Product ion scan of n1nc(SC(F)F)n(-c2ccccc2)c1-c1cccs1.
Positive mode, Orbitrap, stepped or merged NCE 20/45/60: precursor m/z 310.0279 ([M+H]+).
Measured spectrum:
#m/z (Th),Height
93.057,75
109.010,49
110.006,160
117.044,95
118.052,35
125.016,37
155.007,36
186.037,66
201.048,54
258.015,87
260.031,955
310.028,1000
